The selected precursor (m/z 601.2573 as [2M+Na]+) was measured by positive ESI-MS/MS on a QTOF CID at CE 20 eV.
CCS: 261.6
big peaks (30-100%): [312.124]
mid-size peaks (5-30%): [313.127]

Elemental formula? C14H16FN5O
